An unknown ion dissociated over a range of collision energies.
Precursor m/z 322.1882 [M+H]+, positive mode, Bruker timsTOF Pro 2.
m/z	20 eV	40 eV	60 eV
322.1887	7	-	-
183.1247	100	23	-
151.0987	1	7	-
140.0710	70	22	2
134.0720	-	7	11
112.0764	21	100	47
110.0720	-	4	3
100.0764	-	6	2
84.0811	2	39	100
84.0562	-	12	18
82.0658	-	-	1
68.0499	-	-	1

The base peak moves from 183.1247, C8H15N4O+, at the lowest energy to 84.0811, C5H10N+, at the highest.
{"fragments": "183.1247 C8H15N4O+, 140.0710 C7H10NO2+, 134.0720 C7H8N3+, 112.0764 C6H10NO+, 84.0811 C5H10N+, 84.0562 C3H6N3+", "formula": "C15H23N5O3", "smiles": "COC1CC(c2nc(C)n[nH]2)N(C(=O)CN2CCCCC2=O)C1"}
